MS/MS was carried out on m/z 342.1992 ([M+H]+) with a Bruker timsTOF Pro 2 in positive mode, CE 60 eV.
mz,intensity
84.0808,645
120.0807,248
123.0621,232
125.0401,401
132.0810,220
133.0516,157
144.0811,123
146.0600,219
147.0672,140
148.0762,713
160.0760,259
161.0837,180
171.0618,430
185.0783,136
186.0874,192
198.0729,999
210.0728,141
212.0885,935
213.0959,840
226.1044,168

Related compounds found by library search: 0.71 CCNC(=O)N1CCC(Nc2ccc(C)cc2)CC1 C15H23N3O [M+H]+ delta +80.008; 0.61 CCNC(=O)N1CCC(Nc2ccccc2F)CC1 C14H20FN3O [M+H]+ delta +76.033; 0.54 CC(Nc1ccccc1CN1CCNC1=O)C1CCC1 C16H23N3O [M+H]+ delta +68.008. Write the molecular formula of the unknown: C17H25F2N3O2. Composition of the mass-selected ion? C17H26F2N3O2+. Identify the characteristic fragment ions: 84.0808 = tetrahydropyridinium (piperidine type). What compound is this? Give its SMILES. N(c1ccc(C)c(OCC(F)F)c1)C1CCN(C(=O)NCC)CC1.
